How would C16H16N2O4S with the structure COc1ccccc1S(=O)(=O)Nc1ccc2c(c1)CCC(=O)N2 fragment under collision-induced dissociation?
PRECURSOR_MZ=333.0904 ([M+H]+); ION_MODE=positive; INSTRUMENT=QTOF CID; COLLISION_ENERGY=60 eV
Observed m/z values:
90.0468; 9 / 93.0577; 20 / 104.0500; 8 / 106.0660; 38 / 107.0732; 58 / 116.0504; 26 / 117.0578; 55 / 131.0607; 19 / 133.0768; 85 / 134.0604; 44 / 135.0683; 38 / 143.0609; 40 / 144.0681; 33 / 145.0756; 28 / 161.0714; 66 / 162.0794; 100
CCS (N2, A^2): 182.8
